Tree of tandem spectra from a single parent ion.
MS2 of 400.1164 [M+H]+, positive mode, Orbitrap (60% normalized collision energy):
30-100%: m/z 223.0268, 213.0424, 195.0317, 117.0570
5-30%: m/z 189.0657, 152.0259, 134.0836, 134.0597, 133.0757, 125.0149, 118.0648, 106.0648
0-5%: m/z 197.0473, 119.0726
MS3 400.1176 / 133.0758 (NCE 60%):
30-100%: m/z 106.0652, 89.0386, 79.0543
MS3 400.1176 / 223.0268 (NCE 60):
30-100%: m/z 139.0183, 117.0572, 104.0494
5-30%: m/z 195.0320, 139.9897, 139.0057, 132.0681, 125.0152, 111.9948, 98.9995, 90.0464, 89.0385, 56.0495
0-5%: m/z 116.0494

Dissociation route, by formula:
C19H19ClN5O3+, minus C11H10ClN3O3 gives C8H9N2+
C19H19ClN5O3+, minus C9H11N3O gives C10H8ClN2O2+
Formula: C19H18ClN5O3
Output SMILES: NC(=O)N1CCc2cc(NC(=O)c3cc(N4CCNC4=O)ccc3Cl)ccc21
